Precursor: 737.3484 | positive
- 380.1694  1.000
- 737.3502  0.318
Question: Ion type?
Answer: [2M+Na]+
Question: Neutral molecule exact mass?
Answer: 357.1801
Question: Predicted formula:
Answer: C18H23N5O3
Question: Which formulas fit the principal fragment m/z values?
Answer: 380.1694 C18H23N5NaO3+
Question: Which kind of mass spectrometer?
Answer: Bruker timsTOF Pro 2
Question: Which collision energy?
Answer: 20 eV
Question: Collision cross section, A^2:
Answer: 274.3
